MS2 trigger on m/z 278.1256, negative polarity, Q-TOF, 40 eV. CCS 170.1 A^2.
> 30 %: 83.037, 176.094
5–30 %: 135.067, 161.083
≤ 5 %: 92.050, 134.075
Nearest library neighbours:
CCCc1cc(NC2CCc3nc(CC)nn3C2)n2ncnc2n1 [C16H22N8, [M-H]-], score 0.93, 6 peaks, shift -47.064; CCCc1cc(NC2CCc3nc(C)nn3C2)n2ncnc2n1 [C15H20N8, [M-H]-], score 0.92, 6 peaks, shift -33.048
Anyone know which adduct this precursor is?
[M-H]-
Chemical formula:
C12H17N5O3
Identify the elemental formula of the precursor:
C12H16N5O3-
Number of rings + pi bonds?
7
Identified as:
2-hydroxy-2-methyl-3-({5-propyl-[1,2,4]triazolo[1,5-a]pyrimidin-7-yl}amino)propanoic acid
Putative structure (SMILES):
CCCc1cc(NCC(C)(O)C(=O)O)n2ncnc2n1
